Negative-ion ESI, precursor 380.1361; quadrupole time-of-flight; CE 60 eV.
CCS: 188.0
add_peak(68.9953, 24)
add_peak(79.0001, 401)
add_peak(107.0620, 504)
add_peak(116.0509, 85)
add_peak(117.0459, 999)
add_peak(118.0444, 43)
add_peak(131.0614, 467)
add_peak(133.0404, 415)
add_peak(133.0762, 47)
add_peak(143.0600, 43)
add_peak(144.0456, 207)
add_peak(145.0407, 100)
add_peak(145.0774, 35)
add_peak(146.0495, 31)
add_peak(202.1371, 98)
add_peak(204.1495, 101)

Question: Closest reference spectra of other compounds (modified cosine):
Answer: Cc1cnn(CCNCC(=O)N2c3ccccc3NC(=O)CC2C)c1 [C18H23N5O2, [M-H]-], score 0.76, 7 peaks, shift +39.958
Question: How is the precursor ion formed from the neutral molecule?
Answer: [M+Cl]-
Question: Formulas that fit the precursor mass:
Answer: C16H22F3N3O2 (+0.8 ppm), C14H19N9O2 (+1.5 ppm), C15H30Cl2FNO2 (+8.5 ppm); 46 CHNOPSFCl formulas within 10 ppm
Question: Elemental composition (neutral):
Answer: C16H22F3N3O2
Question: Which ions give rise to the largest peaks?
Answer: 204.1495 C12H18N3-; 145.0407 C8H5N2O-; 144.0456 C9H6NO-; 133.0404 C7H5N2O-; 131.0614 C8H7N2-; 117.0459 C7H5N2-; 107.0620 C6H7N2-; 79.0001 C2HF2O-
Question: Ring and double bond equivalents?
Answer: 6
Question: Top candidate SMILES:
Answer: CN1CCC(Nc2ccccc2NC(=O)COCC(F)(F)F)CC1
